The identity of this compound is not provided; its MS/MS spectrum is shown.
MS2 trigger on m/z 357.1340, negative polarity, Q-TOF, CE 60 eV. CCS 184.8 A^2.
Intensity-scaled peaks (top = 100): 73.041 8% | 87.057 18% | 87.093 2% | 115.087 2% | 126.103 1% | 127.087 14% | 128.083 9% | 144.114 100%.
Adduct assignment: [M+HCOO]-
Empirical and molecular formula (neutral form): C14H21ClN4O2
SMILES: CC(C)(N)CNC(=O)CNC(=O)NCc1ccc(Cl)cc1
